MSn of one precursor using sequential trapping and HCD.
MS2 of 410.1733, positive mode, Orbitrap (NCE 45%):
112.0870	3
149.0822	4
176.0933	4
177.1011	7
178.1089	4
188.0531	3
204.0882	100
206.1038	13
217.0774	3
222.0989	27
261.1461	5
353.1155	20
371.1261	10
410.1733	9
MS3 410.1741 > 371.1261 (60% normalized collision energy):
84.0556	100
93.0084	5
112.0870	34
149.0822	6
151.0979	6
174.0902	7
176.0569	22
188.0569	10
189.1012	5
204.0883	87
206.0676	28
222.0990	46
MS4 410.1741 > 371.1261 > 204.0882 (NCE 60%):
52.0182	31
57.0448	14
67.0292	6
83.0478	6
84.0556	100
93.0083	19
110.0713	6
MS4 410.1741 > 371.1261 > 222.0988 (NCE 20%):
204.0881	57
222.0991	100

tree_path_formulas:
C20H21FN7O2+ -(FH6N)-> C20H15N6O2+
Anyone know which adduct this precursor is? [M+H]+
Chemical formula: C20H20FN7O2
Please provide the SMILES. C1(C)CNC(=O)c2c(N)nn3ccc(nc23)N(CC)Cc2c(ccc(F)c2C#N)O1
Exam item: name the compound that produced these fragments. elzovantinib
